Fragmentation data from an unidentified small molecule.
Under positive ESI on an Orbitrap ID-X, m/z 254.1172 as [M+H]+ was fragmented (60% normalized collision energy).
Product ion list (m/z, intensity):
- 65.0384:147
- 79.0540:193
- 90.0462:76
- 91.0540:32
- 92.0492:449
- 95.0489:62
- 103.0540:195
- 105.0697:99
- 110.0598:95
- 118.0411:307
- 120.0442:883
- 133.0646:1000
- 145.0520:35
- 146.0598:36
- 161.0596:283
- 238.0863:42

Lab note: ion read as [M+H]+, so M = 254.1172 - 1.0073 = 253.1099 Da.
Entry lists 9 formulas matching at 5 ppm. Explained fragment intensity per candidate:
C6H13F2N7O2 +0.2 ppm, 88%
C16H15NO2 -1.4 ppm, 100%
C9H12FN7O +4.7 ppm, 92%
C16H15NO2 accounts for m/z 161.0596 as C10H9O2+, something the runner-up C9H12FN7O cannot do.
The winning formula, C16H15NO2, shows a -1.4 ppm deviation and RDBE 10.
Assigned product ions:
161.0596 C10H9O2+, loss of C6H7N
133.0646 C9H9O+, loss of C7H7NO
120.0442 C7H6NO+, loss of C9H10O
118.0411 C8H6O+, loss of C8H10NO
103.0540 C8H7+, loss of C8H9NO2
92.0492 C6H6N+, loss of C10H10O2
79.0540 C6H7+, loss of C10H9NO2
Assign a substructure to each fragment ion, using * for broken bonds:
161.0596 *C(=O)C=Cc1ccc(OC)cc1
133.0646 *C=Cc1ccc(OC)cc1
120.0442 *C(=O)c1ccc(N)cc1
118.0411 *C=Cc1ccc(O*)cc1
Confirmed: COc1ccc(C=CC(=O)c2ccc(N)cc2)cc1 (C16H15NO2).
